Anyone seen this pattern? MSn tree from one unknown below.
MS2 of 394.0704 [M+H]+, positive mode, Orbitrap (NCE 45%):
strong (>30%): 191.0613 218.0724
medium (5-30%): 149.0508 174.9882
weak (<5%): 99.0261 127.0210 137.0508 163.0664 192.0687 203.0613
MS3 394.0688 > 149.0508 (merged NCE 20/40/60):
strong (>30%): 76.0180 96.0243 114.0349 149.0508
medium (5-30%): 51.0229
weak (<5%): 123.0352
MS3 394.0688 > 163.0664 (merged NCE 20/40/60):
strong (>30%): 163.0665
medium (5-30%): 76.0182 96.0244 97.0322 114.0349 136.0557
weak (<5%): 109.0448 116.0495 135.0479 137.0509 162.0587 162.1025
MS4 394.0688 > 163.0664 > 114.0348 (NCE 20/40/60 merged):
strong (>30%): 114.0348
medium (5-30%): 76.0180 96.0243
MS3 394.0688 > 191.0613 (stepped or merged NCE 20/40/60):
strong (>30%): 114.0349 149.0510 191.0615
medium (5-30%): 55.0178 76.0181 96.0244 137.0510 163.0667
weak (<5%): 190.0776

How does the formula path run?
C17H17FN3O3S2+ -(C9H11NO3S2)-> C8H6FN2+
C17H17FN3O3S2+ -(C8H9NO3S2)-> C9H8FN2+
C17H17FN3O3S2+ -(C7H9NO2S2)-> C10H8FN2O+
1. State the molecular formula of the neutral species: C17H16FN3O3S2
2. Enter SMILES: CCc1ccc(S(=O)(=O)N2CCc3nc4ccc(F)cn4c(=O)c3C2)s1
